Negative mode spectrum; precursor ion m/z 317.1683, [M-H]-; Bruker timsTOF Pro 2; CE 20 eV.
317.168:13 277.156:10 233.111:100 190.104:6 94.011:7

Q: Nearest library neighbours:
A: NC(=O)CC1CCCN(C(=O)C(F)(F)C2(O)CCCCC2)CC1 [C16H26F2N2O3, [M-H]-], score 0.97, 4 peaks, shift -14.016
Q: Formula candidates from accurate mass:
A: C15H24F2N2O3 (+0.2 ppm), C11H23FN8S (+1.7 ppm), C13H24ClFN6 (+6.5 ppm); 27 CHNOPSFCl formulas within 10 ppm
Q: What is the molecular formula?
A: C15H24F2N2O3
Q: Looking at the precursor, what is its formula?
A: C15H23F2N2O3-
Q: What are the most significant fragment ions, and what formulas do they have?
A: 277.156 C15H21N2O3-, 233.111 C10H15F2N2O2-, 94.011 C2H2F2NO-
Q: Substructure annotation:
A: amide, alcohol
Q: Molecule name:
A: 2-{1-[2,2-difluoro-2-(1-hydroxycyclopentyl)acetyl]azepan-4-yl}acetamide
Q: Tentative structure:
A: NC(=O)CC1CCCN(C(=O)C(F)(F)C2(O)CCCC2)CC1
